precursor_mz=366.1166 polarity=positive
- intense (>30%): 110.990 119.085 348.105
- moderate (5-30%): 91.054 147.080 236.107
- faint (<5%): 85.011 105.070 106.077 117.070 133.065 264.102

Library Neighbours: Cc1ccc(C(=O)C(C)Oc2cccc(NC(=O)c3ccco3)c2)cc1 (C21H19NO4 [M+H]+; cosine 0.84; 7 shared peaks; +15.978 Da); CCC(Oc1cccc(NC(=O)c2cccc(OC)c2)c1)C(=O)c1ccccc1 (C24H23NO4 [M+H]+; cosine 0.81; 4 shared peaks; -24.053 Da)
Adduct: [M+H]+
Formula: C21H19NO3S
Fragments: 348.105 C21H18NO2S+; 119.085 C9H11+; 110.990 C5H3OS+
Neutral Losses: H2O (water) to 348.105
Smiles: Cc1ccc(C(=O)COc2cccc(NC(=O)c3cccs3)c2)cc1C
Name: N-[3-[2-(3,4-dimethylphenyl)-2-oxoethoxy]phenyl]thiophene-2-carboxamide
Instrument: Orbitrap ID-X
Collision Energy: stepped or merged NCE 15/20/60
